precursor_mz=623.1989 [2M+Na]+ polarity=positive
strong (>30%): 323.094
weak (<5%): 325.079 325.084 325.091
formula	C15H16N4OS
instrument	Bruker timsTOF Pro 2
collision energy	20/40/60 eV combined
ccs	240.3
